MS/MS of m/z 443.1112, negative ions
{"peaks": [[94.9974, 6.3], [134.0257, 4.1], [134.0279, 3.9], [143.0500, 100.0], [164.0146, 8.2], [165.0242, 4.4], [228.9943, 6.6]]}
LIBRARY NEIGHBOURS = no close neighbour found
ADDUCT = [M-H]-
CANDIDATE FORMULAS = C22H24N2O4S2 (+1.6 ppm), C20H29O5PS2 (-2.1 ppm), C21H23ClF2O6 (+7.6 ppm), C17H27ClF6S2 (+8.5 ppm), C16H22FN6O4PS (+9.0 ppm); 308 CHNOPSFCl formulas within 10 ppm
FORMULA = C22H24N2O4S2
GROUPS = amide, sulfonamide, benzene ring, pyrrolidine, thiophene
SMILES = O=C(Cc1ccc(S(=O)(=O)N2CCCC2)s1)NCCOc1ccc2ccccc2c1
INSTRUMENT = Bruker timsTOF Pro 2
COLLISION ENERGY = 40 eV
CCS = 209.8
